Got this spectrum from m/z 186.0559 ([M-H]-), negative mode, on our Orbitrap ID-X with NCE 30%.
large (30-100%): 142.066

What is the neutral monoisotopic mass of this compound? 187.0633. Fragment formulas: 142.066 C10H8N-. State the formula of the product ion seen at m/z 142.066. C10H8N-. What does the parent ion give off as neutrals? CO2 (carbon dioxide) to 142.066. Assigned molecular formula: C11H9NO2. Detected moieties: carboxylic acid; benzene ring; pyridine. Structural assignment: Cc1nc2ccccc2cc1C(=O)O.
